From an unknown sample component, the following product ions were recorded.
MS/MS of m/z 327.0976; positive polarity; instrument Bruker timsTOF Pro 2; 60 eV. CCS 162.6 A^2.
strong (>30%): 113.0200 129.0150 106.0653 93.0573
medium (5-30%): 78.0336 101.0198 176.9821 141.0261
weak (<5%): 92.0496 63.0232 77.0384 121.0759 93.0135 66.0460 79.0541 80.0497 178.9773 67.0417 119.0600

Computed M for [M+H]+: 327.0976 - 1.0073 = 326.0903
formula_candidates=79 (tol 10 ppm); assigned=C15H16F2N2O2S; error=+0.8 ppm; rdbe=8
Which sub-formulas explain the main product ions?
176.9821 C6H3F2O2S+, loss of C9H14N2
113.0200 C6H3F2+, loss of C9H14N2O2S
106.0653 C7H8N+, loss of C8H9F2NO2S
93.0573 C6H7N+, loss of C9H10F2NO2S
78.0336 C5H4N+, loss of C10H13F2NO2S
Result: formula C15H16F2N2O2S, SMILES CCN(CCc1ccccn1)S(=O)(=O)c1c(F)cccc1F
